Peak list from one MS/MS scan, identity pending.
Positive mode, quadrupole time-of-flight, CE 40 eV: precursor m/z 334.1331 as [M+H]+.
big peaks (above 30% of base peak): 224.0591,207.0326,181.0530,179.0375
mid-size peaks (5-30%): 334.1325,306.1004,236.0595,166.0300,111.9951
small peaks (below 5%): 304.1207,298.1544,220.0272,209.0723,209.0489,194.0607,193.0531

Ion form [M+H]+; neutral M computed as 334.1331 - 1.0073 = 333.1258.
54 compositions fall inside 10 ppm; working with C17H20ClN3O2 (+4.3 ppm; RDBE 9).
Assigned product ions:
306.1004 C15H17ClN3O2+, loss of ethylene (C2H4)
236.0595 C11H11ClN3O+, loss of C6H10O
224.0591 C10H11ClN3O+, loss of C7H10O
207.0326 C10H8ClN2O+, loss of C7H13NO
181.0530 C9H10ClN2+, loss of C8H11NO2
179.0375 C9H8ClN2+, loss of C8H13NO2
Fragmentation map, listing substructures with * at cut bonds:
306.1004 *c1nc2ccc(Cl)cn2c1C(=O)NC1CC12CCOCC2
236.0595 *C(*)NC(=O)c1c(CC)nc2ccc(Cl)cn12
224.0591 *NC(=O)c1c(CC)nc2ccc(Cl)cn12
207.0326 *C(=O)c1c(CC)nc2ccc(Cl)cn12
Hit: 6-chloro-2-ethyl-N-{6-oxaspiro[2.5]octan-1-yl}imidazo[1,2-a]pyridine-3-carboxamide, C17H20ClN3O2, c1(CC)nc2ccc(Cl)cn2c1C(=O)NC1CC12CCOCC2
